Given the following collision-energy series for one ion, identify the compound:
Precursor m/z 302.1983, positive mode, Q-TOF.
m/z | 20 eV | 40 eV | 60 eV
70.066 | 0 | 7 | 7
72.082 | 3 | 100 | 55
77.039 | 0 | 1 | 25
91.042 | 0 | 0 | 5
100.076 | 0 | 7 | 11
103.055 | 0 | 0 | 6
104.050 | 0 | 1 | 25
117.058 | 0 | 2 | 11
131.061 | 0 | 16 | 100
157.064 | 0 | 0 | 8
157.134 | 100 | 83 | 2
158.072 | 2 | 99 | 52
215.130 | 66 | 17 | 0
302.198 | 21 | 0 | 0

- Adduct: [M+H]+
- MS2 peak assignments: 215.130 C12H15N4+; 158.072 C9H8N3+; 157.134 C8H17N2O+; 100.076 C5H10NO+; 77.039 C6H5+; 72.082 C4H10N+
- What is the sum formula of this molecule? C16H23N5O
- Deduced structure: CCN(CC(=O)NC(C)C)Cc1ncnn1-c1ccccc1
